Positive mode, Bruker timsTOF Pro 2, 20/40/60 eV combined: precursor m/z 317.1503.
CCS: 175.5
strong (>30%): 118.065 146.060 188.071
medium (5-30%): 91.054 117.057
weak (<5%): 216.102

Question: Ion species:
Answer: [M+H]+
Question: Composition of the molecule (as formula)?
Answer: C17H20N2O4
Question: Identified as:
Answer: methyl 1-(1-acetyl-2,3-dihydro-1H-indole-5-carbonyl)pyrrolidine-2-carboxylate
Question: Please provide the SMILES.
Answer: COC(=O)C1CCCN1C(=O)c1ccc2c(c1)CCN2C(C)=O
